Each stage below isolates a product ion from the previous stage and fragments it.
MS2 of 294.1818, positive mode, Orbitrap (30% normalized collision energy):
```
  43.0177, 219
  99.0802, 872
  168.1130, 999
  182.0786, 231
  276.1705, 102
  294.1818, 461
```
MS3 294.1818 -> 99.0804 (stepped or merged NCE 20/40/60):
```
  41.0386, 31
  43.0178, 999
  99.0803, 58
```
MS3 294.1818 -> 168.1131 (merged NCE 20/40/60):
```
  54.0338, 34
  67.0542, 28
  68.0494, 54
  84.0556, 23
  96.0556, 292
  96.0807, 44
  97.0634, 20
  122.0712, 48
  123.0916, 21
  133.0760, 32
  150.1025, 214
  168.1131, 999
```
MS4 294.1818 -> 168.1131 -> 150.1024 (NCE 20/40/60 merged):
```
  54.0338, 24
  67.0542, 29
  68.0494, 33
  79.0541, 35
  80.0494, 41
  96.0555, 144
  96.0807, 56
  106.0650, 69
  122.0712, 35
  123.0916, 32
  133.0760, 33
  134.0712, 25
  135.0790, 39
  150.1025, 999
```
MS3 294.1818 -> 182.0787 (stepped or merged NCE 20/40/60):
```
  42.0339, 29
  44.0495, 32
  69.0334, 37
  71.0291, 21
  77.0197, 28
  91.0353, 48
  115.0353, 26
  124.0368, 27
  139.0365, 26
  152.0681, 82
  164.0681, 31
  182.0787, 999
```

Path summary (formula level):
C15H24N3O3+ -(C9H13N3O2)-> C6H11O+
C15H24N3O3+ -(C7H10O2)-> C8H14N3O+ -(H2O)-> C8H12N3+
1. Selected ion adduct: [M+H]+
2. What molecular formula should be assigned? C15H23N3O3
3. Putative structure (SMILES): CC1CC(C)C(C(=O)Nc2cc(C3CCCOC3)[nH]n2)O1
